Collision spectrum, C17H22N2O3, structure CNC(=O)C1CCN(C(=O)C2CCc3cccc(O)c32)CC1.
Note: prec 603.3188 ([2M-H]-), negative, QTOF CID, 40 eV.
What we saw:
large, 30-100%:
301.156 [C17H21N2O3-]
medium, 5-30%:
159.045 [C10H7O2-]
Collision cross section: 234.5
